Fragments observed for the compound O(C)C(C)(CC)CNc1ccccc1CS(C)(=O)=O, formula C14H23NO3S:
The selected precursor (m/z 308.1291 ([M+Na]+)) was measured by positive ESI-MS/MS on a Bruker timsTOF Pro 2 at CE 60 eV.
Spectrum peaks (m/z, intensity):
```text
	91.054=100% C7H7+
	117.058=20% C8H7N+
	118.066=36% C8H8N+
	118.070=13%
	130.067=21%
	132.080=9% C9H10N+
	144.084=35%
```
Collision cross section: 168.4
